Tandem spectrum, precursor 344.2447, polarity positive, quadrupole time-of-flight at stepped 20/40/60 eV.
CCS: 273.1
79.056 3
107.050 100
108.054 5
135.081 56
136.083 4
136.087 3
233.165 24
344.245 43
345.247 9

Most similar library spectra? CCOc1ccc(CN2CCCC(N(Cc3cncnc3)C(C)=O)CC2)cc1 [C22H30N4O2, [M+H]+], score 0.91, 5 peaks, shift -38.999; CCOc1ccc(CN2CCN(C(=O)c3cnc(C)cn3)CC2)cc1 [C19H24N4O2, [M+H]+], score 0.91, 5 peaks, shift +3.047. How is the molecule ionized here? [M+H]+. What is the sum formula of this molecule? C19H29N5O. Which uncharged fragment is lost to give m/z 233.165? C5H9N3. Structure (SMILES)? CCOc1ccc(CN2CCN(Cc3nnc(CC)n3C)CC2)cc1.
